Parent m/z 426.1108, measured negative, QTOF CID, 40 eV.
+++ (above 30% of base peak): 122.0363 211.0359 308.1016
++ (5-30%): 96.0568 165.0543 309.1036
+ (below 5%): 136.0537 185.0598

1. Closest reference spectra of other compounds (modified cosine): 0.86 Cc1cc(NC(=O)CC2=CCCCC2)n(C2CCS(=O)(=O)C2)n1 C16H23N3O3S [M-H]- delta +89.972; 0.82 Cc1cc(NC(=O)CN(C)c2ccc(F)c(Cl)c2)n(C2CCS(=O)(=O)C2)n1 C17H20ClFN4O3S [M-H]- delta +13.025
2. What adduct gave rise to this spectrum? [M-H]-
3. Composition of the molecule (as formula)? C19H20F3N3O3S
4. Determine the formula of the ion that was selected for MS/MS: C19H19F3N3O3S-
5. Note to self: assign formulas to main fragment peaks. 308.1016 C15H13F3N3O-; 122.0363 C5H4N3O-; 96.0568 C4H6N3-
6. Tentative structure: Cc1cc(NC(=O)C2CC2c2ccc(C(F)(F)F)cc2)n(C2CCS(=O)(=O)C2)n1
